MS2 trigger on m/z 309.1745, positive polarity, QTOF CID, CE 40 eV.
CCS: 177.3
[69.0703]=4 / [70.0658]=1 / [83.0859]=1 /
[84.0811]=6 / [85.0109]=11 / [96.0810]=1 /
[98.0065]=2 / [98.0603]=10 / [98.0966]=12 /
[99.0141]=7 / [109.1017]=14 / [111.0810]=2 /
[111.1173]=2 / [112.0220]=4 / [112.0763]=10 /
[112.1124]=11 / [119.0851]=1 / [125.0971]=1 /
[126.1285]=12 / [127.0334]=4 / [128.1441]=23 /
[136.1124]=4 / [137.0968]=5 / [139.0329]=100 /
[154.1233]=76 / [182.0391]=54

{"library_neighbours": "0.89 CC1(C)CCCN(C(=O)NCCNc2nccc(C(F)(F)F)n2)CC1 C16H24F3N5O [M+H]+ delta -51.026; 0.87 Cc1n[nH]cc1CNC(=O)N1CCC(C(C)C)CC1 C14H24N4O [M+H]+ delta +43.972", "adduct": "[M+H]+", "candidate_formulas": "C15H24N4OS (+0.5 ppm), C16H30Cl2O (-0.5 ppm), C13H26FN2O3P (+2.3 ppm), C16H25N2O2P (+6.0 ppm), C15H21FN4O2 (+7.7 ppm); 21 CHNOPSFCl formulas within 10 ppm", "formula": "C15H24N4OS", "precursor_ion": "C15H25N4OS+", "fragments": "182.0391 C7H8N3OS+; 154.1233 C9H16NO+; 139.0329 C6H7N2S+; 128.1441 C8H18N+; 109.1017 C8H13+", "smiles": "CC(C)C1CCCCN1C(=O)NCc1nnc(C2CC2)s1"}
